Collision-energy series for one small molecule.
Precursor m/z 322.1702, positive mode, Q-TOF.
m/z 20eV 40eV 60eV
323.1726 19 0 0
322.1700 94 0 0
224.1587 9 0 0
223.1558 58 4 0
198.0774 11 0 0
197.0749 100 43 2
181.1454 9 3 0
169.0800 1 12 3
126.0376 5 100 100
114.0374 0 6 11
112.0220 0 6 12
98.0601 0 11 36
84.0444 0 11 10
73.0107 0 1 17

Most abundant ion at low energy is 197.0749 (C9H13N2OS+); at high energy it is 126.0376 (C6H8NS+).
1. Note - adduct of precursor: [M+H]+
2. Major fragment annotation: 223.1558 C11H19N4O+, 197.0749 C9H13N2OS+, 169.0800 C8H13N2S+, 126.0376 C6H8NS+, 114.0374 C5H8NS+, 112.0220 C5H6NS+, 98.0601 C5H8NO+, 84.0444 C4H6NO+
3. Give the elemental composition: C15H23N5OS
4. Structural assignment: Cc1csc(C2CN(Cc3ncnn3CC(C)C)CCO2)n1
